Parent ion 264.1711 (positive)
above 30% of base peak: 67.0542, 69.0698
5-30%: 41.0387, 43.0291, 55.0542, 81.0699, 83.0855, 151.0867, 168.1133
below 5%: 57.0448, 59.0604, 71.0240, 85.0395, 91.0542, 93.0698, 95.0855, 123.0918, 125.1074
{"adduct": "[M+H]+", "neutral_mass": "263.1634", "formula": "C14H21N3O2", "fragments": "168.1133 C8H14N3O+, 151.0867 C8H11N2O+, 81.0699 C6H9+, 69.0698 C5H9+, 67.0542 C5H7+, 55.0542 C4H7+, 43.0291 CH3N2+, 41.0387 C3H5+", "smiles": "O=C(Nc1nnc(CC2CCCC2)o1)C1CCCC1", "instrument": "Orbitrap ID-X", "collision_energy": "NCE 60%"}
